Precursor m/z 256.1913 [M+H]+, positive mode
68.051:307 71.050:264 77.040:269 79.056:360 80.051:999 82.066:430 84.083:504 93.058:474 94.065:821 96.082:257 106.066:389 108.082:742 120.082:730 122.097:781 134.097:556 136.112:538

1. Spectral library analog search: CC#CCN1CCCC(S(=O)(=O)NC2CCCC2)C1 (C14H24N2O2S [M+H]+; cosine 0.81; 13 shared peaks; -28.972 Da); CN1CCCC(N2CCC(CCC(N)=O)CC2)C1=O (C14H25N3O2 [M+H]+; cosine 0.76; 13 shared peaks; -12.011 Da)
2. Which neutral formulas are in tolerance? C14H25NO3 (+2.3 ppm), C12H22FN5 (-7.4 ppm), C7H22FN7O2 (+8.3 ppm)
3. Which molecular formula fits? C14H25NO3
4. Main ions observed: 122.097 C8H12N+, 94.065 C6H8N+, 80.051 C5H6N+
5. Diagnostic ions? 84.083 = tetrahydropyridinium (piperidine type)
6. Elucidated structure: CCOC(=O)C1CCCN(C2CC(OCC)C2)C1
7. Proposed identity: ethyl 1-(3-ethoxycyclobutyl)piperidine-3-carboxylate
8. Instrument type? Bruker timsTOF Pro 2
9. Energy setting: 60 eV
10. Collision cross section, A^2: 161.1
